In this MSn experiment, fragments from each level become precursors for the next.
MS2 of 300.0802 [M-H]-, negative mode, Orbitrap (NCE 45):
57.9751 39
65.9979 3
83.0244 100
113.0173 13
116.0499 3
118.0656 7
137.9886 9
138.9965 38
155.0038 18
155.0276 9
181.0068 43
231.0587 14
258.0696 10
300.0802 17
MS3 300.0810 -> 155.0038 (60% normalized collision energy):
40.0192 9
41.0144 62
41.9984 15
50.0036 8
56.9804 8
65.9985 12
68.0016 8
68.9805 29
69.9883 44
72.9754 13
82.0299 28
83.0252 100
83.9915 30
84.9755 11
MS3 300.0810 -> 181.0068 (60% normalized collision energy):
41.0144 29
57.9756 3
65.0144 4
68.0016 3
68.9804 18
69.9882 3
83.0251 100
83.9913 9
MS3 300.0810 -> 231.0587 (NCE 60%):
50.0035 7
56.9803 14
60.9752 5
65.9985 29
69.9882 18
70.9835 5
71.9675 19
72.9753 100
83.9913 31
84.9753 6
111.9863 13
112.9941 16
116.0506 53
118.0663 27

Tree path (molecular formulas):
C15H14N3O2S- -(C8H9N)-> C7H5N2O2S-
C15H14N3O2S- -(C3H3NO)-> C12H11N2OS-
1. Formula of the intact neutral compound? C15H15N3O2S
2. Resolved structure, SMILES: CC(=O)Nc1nc(CC(=O)N2CCc3ccccc32)cs1
